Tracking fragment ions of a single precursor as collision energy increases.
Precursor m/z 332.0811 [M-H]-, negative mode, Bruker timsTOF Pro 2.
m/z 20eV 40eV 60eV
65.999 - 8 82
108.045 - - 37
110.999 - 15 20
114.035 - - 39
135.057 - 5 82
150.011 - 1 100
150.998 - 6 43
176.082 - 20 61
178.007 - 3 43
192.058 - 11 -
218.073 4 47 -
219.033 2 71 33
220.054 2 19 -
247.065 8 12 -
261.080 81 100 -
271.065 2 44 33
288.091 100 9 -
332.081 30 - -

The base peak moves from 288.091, C15H15ClN3O-, at the lowest energy to 150.011, C8H5ClN-, at the highest.
Determine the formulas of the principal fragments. 288.091 C15H15ClN3O-; 271.065 C15H12ClN2O-; 220.054 C12H11ClNO-; 192.058 C11H11ClN-; 178.007 C9H5ClNO-; 176.082 C9H10N3O-; 150.011 C8H5ClN-; 135.057 C7H7N2O-. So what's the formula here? C16H16ClN3O3. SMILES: c1cc(C2CCCCN2C(=O)c2cc(C(=O)O)[nH]n2)ccc1Cl.
